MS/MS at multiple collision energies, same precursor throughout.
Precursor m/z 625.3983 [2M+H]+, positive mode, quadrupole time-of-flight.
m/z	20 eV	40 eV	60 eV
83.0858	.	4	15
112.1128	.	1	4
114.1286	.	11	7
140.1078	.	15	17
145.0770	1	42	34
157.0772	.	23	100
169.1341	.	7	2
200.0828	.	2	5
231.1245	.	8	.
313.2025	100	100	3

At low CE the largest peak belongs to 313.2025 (C18H25N4O+); by high CE, 157.0772 (C10H9N2+) is largest.
- What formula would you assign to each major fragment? 313.2025 C18H25N4O+; 157.0772 C10H9N2+; 145.0770 C9H9N2+; 140.1078 C8H14NO+; 114.1286 C7H16N+; 83.0858 C6H11+
- What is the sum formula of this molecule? C18H24N4O
- Putative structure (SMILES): CN(C(=O)NCc1ccc(-n2cccn2)cc1)C1CCCCC1
- Chemical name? 3-cyclohexyl-3-methyl-1-{[4-(1H-pyrazol-1-yl)phenyl]methyl}urea
